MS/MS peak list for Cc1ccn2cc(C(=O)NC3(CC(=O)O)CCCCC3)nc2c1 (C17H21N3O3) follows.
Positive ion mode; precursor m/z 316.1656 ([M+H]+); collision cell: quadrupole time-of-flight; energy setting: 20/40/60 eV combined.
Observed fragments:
mass_to_charge 77.039; int 0.063 / mass_to_charge 79.055; int 0.037 / mass_to_charge 81.070; int 0.067 / mass_to_charge 95.086; int 0.034 / mass_to_charge 104.050; int 0.089 / mass_to_charge 131.061; int 0.215 / mass_to_charge 159.056; int 1.000 / mass_to_charge 176.082; int 0.606 / mass_to_charge 177.078; int 0.086 / mass_to_charge 256.145; int 0.036 / mass_to_charge 298.156; int 0.032 / mass_to_charge 316.166; int 0.228
